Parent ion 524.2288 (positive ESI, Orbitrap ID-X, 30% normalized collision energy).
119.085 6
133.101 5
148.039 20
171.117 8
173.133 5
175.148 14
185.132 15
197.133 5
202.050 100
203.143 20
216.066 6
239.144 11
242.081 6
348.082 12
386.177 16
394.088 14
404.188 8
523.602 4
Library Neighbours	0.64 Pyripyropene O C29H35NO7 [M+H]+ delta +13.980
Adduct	[M+H-H2O]+
Formula	C29H35NO9
Precursor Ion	C29H34NO8+
Fragments	386.177 C25H24NO3+; 203.143 C14H19O+; 202.050 C11H8NO3+
Smiles	CC(=O)OCC1(C)C(OC(C)=O)CCC2(C)C1CC(O)C1(C)Oc3cc(-c4cccnc4)oc(=O)c3C(O)C21
Name	7-deacetylpyripyropene A
Main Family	Trichocomaceae
